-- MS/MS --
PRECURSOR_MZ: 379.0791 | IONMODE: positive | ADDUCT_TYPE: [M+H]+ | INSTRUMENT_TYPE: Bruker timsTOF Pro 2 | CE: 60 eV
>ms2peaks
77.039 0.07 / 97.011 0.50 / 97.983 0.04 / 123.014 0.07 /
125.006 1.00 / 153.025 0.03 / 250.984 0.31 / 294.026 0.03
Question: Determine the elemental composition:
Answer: C17H18N2O4S2
Question: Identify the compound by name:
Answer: 4-[5-(benzenesulfonyl)thiophene-2-carbonyl]-3,3-dimethylpiperazin-2-one
Question: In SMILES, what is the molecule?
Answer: CC1(C)C(=O)NCCN1C(=O)c1ccc(S(=O)(=O)c2ccccc2)s1
